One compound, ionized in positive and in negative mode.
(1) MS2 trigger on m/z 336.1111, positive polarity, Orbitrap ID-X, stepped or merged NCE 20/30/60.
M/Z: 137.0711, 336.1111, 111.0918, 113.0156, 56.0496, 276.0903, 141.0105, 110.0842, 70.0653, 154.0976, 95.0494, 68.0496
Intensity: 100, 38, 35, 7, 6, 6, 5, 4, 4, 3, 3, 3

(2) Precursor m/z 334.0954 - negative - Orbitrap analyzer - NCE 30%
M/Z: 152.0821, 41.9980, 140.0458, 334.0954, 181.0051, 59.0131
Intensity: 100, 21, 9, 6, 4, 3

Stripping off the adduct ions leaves 335.1038 from 336.1111 as [M+H]+; 335.1027 from 334.0954 as [M-H]-.
FORMULA	C16H18ClN3O3
FRAGMENTS	from the [M-H]- precursor, 152.0821 C7H10N3O-; 41.9980 CNO-
SMILES	Cc1nn(C)c(C)c1C(=O)NC(CC(=O)O)c1cccc(Cl)c1
